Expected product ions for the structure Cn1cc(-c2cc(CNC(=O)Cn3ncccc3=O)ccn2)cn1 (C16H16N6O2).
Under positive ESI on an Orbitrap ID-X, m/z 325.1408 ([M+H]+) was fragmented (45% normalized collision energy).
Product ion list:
97.0393;23 [C4H5N2O+] 109.0393;100 [C5H5N2O+] 137.0344;40 [C6H5N2O2+] 148.0866;43
187.0979;13 [C10H11N4+] 188.1058;33 189.1135;52 [C10H13N4+] 204.0744;31
